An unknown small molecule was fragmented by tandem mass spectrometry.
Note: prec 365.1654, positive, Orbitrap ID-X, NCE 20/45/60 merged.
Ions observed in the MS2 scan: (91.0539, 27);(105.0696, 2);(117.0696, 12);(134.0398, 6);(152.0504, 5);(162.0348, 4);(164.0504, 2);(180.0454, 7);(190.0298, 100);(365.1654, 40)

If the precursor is [M+H]+, then M = 365.1654 - 1.0073 = 364.1581 Da.
Only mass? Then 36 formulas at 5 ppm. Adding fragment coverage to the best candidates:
C17H22ClFN6 +0.7 ppm, 100%
C15H29N2O4PS -1.2 ppm, 100%
C22H21FN2O2 -1.6 ppm, 100%
C15H21FN8S -3.5 ppm, 93%
C19H22F2N2O3 -4.7 ppm, 100%
Fragment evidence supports C22H21FN2O2 and C17H22ClFN6 equally; accepted formula C22H21FN2O2 at -1.6 ppm with RDBE 13.
So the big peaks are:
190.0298 C10H5FNO2+, loss of C12H17N
162.0348 C9H5FNO+, loss of C13H17NO
134.0398 C8H5FN+, loss of C14H17NO2
117.0696 C9H9+, loss of C13H13FN2O2
91.0539 C7H7+, loss of C15H15FN2O2; benzyl/tropylium
Portions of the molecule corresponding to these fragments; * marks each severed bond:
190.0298 *C(=O)c1cc(F)c2[nH]c(=O)ccc2c1
162.0348 *c1cc(F)c2[nH]c(=O)ccc2c1
117.0696 *CC(*)Cc1ccccc1
91.0539 *Cc1ccccc1
The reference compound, c1cc2cc(C(=O)N3CCC(Cc4ccccc4)C3C)cc(F)c2[nH]c1=O, has the formula C22H21FN2O2.
